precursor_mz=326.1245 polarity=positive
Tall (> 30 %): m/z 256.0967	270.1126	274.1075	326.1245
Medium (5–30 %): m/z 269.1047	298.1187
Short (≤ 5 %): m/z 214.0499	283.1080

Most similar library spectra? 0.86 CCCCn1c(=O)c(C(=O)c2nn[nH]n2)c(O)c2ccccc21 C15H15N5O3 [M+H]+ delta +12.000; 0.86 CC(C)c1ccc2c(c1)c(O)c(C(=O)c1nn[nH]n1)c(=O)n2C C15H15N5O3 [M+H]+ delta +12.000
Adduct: [M+H]+
Mass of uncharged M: 325.1175
Elemental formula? C16H15N5O3
Which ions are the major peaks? 256.0967 C15H14NO3+, 214.0499 C12H8NO3+
Canonical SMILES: CC1n2c(=O)c(C(=O)c3nn[nH]n3)c(O)c3cccc(c32)C1(C)C
MS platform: Orbitrap ID-X
Energy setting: NCE 20
